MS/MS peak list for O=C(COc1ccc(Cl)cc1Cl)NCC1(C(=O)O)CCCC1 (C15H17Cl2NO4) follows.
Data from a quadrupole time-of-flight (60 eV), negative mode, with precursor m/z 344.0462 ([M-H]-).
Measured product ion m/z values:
{89.0036, 51}
{123.9963, 109}
{124.9800, 252}
{142.0880, 21}
{159.9729, 360}
{160.9568, 1000}
Collision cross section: 179.4
